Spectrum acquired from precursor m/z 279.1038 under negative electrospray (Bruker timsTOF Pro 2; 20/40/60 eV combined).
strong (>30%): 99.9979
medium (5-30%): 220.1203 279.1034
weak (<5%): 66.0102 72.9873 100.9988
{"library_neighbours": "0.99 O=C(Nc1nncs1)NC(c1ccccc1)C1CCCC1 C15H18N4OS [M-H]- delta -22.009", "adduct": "[M-H]-", "candidate_formulas": "C12H22Cl2N2O (+0.6 ppm), C11H16N6OS (+1.6 ppm), C8H17FN6O2S (-2.5 ppm), C12H17N4O2P (+7.7 ppm), C11H13FN6O2 (+9.5 ppm); 27 CHNOPSFCl formulas within 10 ppm", "formula": "C11H16N6OS", "smiles": "Cc1nn(C(C)C)c(C)c1NC(=O)Nc1nncs1"}
